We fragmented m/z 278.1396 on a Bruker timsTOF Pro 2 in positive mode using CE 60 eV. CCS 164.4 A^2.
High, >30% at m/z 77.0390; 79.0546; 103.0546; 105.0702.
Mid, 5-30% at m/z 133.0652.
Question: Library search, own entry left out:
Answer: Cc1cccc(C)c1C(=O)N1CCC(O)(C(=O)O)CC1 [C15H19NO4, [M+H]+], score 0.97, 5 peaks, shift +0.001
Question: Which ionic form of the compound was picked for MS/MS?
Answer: [M+H]+
Question: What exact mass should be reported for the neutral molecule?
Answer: 277.1314
Question: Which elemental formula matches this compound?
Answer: C15H19NO4
Question: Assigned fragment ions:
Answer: 133.0652 C9H9O+; 105.0702 C8H9+; 103.0546 C8H7+; 77.0390 C6H5+
Question: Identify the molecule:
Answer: 2-[4-(3,5-dimethylbenzoyl)morpholin-2-yl]acetic acid
Question: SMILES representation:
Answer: Cc1cc(C)cc(C(=O)N2CCOC(CC(=O)O)C2)c1
